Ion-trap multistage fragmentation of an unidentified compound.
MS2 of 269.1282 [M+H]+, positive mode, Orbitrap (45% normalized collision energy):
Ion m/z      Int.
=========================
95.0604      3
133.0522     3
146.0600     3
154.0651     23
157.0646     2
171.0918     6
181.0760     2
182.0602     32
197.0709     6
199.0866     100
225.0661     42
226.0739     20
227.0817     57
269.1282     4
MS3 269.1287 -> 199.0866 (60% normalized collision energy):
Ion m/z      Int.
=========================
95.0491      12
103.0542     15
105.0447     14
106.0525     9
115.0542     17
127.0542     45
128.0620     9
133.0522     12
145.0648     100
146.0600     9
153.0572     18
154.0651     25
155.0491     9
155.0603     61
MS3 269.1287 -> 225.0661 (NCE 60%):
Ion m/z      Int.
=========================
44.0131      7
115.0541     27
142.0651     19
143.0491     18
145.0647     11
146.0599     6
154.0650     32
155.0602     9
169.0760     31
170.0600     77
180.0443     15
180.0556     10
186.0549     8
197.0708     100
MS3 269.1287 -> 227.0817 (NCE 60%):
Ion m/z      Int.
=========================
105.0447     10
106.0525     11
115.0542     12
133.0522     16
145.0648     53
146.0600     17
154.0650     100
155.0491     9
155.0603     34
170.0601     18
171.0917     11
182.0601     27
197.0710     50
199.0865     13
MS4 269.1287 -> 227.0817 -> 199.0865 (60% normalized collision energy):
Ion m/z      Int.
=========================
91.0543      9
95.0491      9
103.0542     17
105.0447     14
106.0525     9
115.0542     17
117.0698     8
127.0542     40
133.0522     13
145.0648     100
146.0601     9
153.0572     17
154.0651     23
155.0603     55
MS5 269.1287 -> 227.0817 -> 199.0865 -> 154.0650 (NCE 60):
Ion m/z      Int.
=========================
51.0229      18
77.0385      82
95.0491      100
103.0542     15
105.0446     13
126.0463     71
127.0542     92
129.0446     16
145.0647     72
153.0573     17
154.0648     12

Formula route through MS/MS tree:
C16H17N2O2+ -(C4H6O)-> C12H11N2O+
C16H17N2O2+ -(C3H8)-> C13H9N2O2+
C16H17N2O2+ -(C3H6)-> C13H11N2O2+ -(CO)-> C12H11N2O+ -(CH3NO)-> C11H8N+
Q: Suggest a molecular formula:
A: C16H16N2O2
Q: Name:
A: 5-[2-(propan-2-yloxy)phenyl]-1H,2H,3H-pyrrolo[2,3-b]pyridin-2-one
Q: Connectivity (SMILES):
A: CC(C)Oc1ccccc1-c1cnc2c(c1)CC(=O)N2
